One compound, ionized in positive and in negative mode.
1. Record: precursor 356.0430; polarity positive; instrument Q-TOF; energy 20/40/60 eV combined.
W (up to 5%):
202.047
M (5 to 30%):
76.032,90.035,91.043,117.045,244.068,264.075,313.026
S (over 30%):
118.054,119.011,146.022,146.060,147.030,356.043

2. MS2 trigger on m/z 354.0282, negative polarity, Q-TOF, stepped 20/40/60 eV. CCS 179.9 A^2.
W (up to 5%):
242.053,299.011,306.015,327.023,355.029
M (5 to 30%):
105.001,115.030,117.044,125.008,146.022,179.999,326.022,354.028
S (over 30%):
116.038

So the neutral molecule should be 355.0357 from 356.0430 as [M+H]+, 355.0355 from 354.0282 as [M-H]-.
Molecular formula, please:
C13H8F3N5O2S
Q: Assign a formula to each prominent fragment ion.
from the [M+H]+ precursor, 146.022 C6H3F3N+
Proposed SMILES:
O=S(=O)(Nc1ccc(F)c(F)c1F)c1cccc(-n2cnnn2)c1
